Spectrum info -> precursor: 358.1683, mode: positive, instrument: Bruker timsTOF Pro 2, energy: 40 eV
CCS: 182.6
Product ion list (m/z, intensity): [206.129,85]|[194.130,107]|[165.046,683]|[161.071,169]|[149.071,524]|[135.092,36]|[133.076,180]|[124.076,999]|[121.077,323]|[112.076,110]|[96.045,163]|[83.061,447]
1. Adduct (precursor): [M+H]+
2. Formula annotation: C18H20FN5O2
3. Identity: (4S,5R)-1-ethyl-4-{[(5-fluoro-1,3-benzoxazol-2-yl)amino]methyl}-5-(1-methyl-1H-imidazol-2-yl)pyrrolidin-2-one
4. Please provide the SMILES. CCN1C(=O)CC(CNc2nc3cc(F)ccc3o2)C1c1nccn1C
